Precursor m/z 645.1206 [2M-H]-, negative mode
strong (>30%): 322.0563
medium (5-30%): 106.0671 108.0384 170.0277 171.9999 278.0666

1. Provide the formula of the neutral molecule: C15H14FNO4S
2. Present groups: carboxylic acid, aniline nitrogen, sulfonamide, benzene ring, aryl fluoride
3. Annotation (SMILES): Cc1cc(F)c(S(=O)(=O)N(C)c2ccccc2)cc1C(=O)O
4. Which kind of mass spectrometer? Bruker timsTOF Pro 2
5. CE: stepped 20/40/60 eV
6. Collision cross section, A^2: 228.8
